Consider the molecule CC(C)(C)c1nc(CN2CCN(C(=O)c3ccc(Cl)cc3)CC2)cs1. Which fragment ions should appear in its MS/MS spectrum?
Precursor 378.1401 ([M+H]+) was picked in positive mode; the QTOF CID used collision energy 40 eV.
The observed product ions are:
154.069: 1.000; 98.006: 0.460; 138.995: 0.076; 112.022: 0.057; 70.995: 0.048
Collision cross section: 197.5
